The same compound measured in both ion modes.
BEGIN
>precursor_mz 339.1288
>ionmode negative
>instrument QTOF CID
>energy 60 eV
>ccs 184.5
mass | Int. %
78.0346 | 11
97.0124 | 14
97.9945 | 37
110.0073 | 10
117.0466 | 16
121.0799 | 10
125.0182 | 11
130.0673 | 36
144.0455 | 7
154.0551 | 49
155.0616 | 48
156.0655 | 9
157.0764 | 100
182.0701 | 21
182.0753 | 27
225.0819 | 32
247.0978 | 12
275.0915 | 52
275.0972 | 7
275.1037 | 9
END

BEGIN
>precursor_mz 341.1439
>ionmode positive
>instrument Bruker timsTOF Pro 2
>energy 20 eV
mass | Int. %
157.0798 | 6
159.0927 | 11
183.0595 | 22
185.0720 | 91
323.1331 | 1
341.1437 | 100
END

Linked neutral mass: 340.1361 from 339.1288 as [M-H]-; 340.1366 from 341.1439 as [M+H]+
Question: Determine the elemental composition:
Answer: C18H20N4OS
Question: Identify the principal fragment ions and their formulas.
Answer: from the [M-H]- precursor, 182.0701 C11H8N3-; 157.0764 C10H9N2-; 155.0616 C10H7N2-; 97.9945 C3H2N2S-; 97.0124 C5H5S-
Question: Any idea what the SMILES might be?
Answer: C(C)(CC)c1csc(NC(=O)c2cccn2Cc2ccncc2)n1
